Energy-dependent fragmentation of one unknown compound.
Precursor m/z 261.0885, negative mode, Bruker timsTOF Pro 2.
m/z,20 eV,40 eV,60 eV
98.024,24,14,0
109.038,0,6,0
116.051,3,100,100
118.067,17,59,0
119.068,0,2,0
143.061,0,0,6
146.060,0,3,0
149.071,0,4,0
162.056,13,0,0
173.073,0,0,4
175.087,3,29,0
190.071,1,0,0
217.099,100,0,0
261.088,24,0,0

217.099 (C12H13N2O2-) is most intense at low collision energy but is overtaken by 116.051 (C8H6N-) at high collision energy.
1. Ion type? [M-H]-
2. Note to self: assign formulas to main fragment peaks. 217.099 C12H13N2O2-; 175.087 C10H11N2O-; 162.056 C9H8NO2-; 118.067 C8H8N-; 116.051 C8H6N-; 98.024 C4H4NO2-
3. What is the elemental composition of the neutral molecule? C13H14N2O4
4. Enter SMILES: CC(=O)NCC(=O)N1CCc2cc(C(=O)O)ccc21
